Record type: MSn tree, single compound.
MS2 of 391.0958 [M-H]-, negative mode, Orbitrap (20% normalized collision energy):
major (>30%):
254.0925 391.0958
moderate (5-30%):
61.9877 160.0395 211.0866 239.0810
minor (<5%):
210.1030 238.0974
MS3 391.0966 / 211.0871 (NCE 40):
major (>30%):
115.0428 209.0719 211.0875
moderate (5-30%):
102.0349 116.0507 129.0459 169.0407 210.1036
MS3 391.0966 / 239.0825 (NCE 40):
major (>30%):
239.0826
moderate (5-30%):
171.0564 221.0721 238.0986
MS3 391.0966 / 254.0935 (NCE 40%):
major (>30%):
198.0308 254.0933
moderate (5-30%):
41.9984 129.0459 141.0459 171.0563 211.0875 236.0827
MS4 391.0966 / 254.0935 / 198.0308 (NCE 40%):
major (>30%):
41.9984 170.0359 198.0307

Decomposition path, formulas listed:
C21H16ClN4O2-, minus C8H5ClN2O gives C13H11N2O-
What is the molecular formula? C21H17ClN4O2. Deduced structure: O=C(c1cccc2[nH]ccc12)N1CCCC1c1nc(-c2cccc(Cl)c2)no1. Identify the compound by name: 4-{2-[3-(3-CHLOROPHENYL)-1,2,4-OXADIAZOL-5-YL]PYRROLIDINE-1-CARBONYL}-1H-INDOLE.
